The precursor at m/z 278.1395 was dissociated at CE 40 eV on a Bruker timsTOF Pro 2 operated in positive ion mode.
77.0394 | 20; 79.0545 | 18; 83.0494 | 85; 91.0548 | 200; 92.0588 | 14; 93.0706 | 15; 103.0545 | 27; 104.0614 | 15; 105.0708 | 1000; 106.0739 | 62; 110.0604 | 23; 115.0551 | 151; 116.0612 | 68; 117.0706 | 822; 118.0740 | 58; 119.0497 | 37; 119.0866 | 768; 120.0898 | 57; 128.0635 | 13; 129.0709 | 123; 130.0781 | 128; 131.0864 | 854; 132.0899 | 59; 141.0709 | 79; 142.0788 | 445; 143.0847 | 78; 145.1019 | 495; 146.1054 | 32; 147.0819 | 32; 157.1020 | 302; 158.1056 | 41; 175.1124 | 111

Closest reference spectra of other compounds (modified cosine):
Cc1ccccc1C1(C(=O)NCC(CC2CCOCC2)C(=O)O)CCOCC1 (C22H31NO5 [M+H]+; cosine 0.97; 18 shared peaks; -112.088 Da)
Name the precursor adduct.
[M+H]+
Neutral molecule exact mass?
277.1314
What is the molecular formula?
C15H19NO4
What's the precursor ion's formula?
C15H20NO4+
The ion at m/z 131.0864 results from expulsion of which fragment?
C5H9NO4
2D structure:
N(CC(=O)O)C(=O)C1(c2ccccc2C)CCOCC1
Annotated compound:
2-{[4-(2-methylphenyl)oxan-4-yl]formamido}acetic acid
